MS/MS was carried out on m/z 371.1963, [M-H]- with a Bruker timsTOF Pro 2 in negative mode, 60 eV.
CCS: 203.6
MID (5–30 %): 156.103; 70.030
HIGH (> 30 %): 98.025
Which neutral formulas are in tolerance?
C22H29FN2S (+0.1 ppm), C14H33N2O7P (+2.8 ppm), C21H28N2O4 (-3.6 ppm); 55 CHNOPSFCl formulas within 10 ppm
Based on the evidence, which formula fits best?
C21H28N2O4
Precursor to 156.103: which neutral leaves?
C13H13NO2
Putative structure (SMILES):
C(C)(c1ccccc1)N1CC(C(=O)NC2CCCCCC2C(=O)O)CC1=O
